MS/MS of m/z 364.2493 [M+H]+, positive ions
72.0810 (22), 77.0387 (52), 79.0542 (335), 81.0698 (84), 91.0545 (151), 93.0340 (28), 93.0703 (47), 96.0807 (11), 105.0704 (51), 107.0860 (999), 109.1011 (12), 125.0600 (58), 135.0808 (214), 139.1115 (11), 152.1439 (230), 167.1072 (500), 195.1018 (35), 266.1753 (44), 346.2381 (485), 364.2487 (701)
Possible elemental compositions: C21H33NO4 (+2.9 ppm), C16H34ClN5O2 (+5.3 ppm), C21H34ClN3 (-5.8 ppm); 18 CHNOPSFCl formulas within 10 ppm. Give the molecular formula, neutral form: C21H33NO4. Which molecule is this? methyl 4-{7,7-dimethyl-6-oxa-9-azaspiro[4.5]decane-9-carbonyl}bicyclo[2.2.2]octane-1-carboxylate. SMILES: COC(=O)C12CCC(C(=O)N3CC(C)(C)OC4(CCCC4)C3)(CC1)CC2. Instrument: Bruker timsTOF Pro 2. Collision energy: 20/40/60 eV combined. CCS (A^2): 190.9.
